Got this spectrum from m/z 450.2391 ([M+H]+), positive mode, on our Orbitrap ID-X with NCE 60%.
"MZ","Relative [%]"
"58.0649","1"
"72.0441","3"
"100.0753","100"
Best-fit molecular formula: C26H31N3O4. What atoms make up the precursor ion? C26H32N3O4+. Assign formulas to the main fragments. 100.0753 C5H10NO+. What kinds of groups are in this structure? amide, lactam, benzene ring, piperidine. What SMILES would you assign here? CC(=O)NCCCOc1ccc(C(=O)N2CCC(N3C(=O)CCc4ccccc43)CC2)cc1.
